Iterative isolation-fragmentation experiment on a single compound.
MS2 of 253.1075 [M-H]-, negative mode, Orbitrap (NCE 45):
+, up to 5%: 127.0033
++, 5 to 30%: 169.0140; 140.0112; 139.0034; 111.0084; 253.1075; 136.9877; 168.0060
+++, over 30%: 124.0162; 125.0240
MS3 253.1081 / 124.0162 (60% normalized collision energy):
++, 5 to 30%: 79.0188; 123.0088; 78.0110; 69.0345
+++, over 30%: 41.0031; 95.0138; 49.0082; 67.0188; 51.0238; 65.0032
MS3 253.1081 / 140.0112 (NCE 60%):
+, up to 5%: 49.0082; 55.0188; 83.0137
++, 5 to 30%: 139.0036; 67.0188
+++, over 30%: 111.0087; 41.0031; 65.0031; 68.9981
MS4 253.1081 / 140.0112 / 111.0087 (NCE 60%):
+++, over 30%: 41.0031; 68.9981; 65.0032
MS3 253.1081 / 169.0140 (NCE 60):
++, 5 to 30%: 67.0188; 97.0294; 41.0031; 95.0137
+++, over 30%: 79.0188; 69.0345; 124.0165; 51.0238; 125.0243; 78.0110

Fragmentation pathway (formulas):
C13H17O5-, minus C7H13O2 gives C6H4O3-
C13H17O5-, minus C7H13O gives C6H4O4-, minus CHO gives C5H3O3-
C13H17O5-, minus C6H12 gives C7H5O5-
FORMULA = C13H18O5
SMILES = CCCCCCOC(=O)c1cc(O)c(O)c(O)c1
NAME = Hexyl gallate
